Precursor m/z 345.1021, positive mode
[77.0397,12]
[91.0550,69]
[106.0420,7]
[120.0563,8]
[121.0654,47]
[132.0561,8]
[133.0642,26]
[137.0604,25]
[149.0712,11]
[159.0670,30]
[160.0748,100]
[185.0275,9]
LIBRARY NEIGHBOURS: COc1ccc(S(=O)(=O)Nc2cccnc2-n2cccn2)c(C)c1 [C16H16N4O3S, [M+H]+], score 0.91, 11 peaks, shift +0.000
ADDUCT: [M+H]+
FORMULA: C16H16N4O3S
FRAGMENTS: 185.0275 C8H9O3S+, 159.0670 C8H7N4+, 121.0654 C8H9O+, 91.0550 C7H7+, 77.0397 C6H5+
GROUPS: methoxy, sulfonamide, benzene ring, pyridine, pyrazole
NAME: 4-methoxy-3-methyl-N-[2-(1H-pyrazol-1-yl)pyridin-3-yl]benzene-1-sulfonamide
SMILES: COc1ccc(S(=O)(=O)Nc2cccnc2-n2cccn2)cc1C
INSTRUMENT: Bruker timsTOF Pro 2
COLLISION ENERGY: 40 eV
CCS: 174.4
